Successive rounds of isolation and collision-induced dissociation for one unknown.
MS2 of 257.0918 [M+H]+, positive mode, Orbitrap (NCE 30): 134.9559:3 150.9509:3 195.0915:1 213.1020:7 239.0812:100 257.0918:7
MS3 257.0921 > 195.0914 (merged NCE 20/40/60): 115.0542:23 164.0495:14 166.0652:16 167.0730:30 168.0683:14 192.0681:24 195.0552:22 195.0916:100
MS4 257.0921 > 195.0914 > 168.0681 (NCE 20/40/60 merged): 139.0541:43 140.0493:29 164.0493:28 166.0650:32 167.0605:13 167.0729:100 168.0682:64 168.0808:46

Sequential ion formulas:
C14H13N2O3+ -(CH2O3)-> C13H11N2+ -(C2H3)-> C11H8N2+
1. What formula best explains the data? C14H12N2O3
2. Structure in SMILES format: Cc1cccc(C(=O)O)c1NC(=O)c1ccncc1
